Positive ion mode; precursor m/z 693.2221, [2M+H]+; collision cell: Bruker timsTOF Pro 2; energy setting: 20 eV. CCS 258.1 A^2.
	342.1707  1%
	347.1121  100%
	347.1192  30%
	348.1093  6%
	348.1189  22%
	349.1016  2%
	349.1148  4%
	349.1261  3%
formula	C19H14N4O3
fragments	347.1121 C19H15N4O3+
rdbe	15
